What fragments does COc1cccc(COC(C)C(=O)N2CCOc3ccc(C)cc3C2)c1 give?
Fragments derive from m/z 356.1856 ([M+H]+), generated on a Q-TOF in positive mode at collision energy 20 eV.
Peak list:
mz 91.055 intensity 2
mz 116.072 intensity 19
mz 121.066 intensity 100
mz 162.092 intensity 4
mz 234.113 intensity 4
mz 284.166 intensity 5
mz 356.187 intensity 6
